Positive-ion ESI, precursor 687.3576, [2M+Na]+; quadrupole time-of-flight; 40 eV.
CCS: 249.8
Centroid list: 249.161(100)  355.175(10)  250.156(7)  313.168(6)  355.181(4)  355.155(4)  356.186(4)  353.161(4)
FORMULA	C17H24N4O3
SMILES	Cc1nc(CN2CCCC(NC(=O)c3occc3C(C)C)C2)no1
